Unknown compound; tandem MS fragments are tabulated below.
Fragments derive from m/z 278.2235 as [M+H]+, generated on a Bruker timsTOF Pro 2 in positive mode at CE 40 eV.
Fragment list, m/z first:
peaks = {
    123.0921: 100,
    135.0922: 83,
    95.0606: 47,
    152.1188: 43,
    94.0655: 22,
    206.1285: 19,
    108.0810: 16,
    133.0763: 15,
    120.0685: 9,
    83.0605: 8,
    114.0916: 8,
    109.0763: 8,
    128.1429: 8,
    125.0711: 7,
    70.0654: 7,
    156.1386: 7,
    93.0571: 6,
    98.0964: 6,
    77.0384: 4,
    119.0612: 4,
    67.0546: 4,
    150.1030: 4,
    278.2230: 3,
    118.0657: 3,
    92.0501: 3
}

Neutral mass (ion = [M+H]+): 278.2235 - 1.0073 = 277.2162 Da.
10 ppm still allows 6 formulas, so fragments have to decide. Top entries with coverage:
C13H28FN3O2 -1.2 ppm, 6%
C16H27N3O +2.9 ppm, 98%
C9H24FN9 +8.5 ppm, 13%
Top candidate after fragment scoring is C16H27N3O at +2.9 ppm with RDBE 5.
Breaking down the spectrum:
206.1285 C11H16N3O+, loss of C5H12
152.1188 C8H14N3+, loss of C8H14O
135.0922 C8H11N2+, loss of C8H17NO
133.0763 C8H9N2+, loss of C8H19NO
123.0921 C7H11N2+, loss of C9H17NO
120.0685 C7H8N2+, loss of C9H20NO
108.0810 C7H10N+, loss of C9H18N2O
95.0606 C5H7N2+, loss of C11H21NO
94.0655 C6H8N+, loss of C10H20N2O
In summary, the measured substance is CCCC(CCC)C(=O)N1CCC(c2cnn(C)c2)C1, of composition C16H27N3O.
